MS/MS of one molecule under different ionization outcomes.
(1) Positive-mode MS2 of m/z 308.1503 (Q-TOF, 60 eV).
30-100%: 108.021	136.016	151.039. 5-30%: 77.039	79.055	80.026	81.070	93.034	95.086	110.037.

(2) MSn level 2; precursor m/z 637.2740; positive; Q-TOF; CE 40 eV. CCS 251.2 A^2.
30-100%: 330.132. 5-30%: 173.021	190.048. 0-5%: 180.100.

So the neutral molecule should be 307.1430 from 308.1503 as [M+H]+, 307.1424 from 637.2740 as [2M+Na]+.
Identify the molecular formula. C16H21NO5. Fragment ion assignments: from the [2M+Na]+ precursor, 330.132 C16H21NNaO5+; 190.048 C8H9NNaO3+; 180.100 C8H15NNaO2+; 173.021 C8H6NaO3+. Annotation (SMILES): O(C)c1cccc(C(=O)NC2(CC(=O)O)CCCCC2)c1O.
